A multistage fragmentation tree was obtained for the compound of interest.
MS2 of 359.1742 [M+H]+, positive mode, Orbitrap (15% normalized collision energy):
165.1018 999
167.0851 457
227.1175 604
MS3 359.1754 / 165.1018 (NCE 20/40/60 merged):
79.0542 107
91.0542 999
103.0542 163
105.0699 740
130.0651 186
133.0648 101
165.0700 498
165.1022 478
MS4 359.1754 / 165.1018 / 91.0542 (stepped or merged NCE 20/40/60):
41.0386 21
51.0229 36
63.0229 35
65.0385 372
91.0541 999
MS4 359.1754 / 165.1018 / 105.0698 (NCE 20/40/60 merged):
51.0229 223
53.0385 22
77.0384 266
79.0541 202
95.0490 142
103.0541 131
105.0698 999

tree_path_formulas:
C23H23N2O2+, minus C14H10O gives C9H13N2O+, minus C2H6N2O gives C7H7+
C23H23N2O2+, minus C14H10O gives C9H13N2O+, minus CH4N2O gives C8H9+
Assigned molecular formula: C23H22N2O2. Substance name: N'-(2,2-diphenylacetyl)-3-phenylpropanehydrazide. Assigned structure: O=C(CCc1ccccc1)NNC(=O)C(c1ccccc1)c1ccccc1.
